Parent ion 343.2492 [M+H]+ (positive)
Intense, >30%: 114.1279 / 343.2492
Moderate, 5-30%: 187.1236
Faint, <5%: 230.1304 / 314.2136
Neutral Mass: 342.2420
Formula: C20H30N4O
Precursor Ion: C20H31N4O+
Fragments: 230.1304 C13H16N3O+; 114.1279 C7H16N+
Smiles: CCC(c1nc(-c2ccc(N3CCCCC3)cc2)no1)N(CC)CC
Instrument: Bruker timsTOF Pro 2
Collision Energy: 20 eV
Ccs: 200.0
